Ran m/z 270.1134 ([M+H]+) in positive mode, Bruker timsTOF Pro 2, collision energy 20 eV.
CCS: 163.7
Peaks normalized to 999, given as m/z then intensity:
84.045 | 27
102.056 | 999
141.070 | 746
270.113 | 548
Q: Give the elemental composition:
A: C16H15NO3
Q: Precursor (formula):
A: C16H16NO3+
Q: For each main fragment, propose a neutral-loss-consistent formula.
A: 141.070 C11H9+, 102.056 C4H8NO2+
Q: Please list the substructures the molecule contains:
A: carboxylic acid; amide; benzene ring
Q: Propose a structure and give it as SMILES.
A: c1ccc2cccc(CC(=O)N3CC(C(=O)O)C3)c2c1
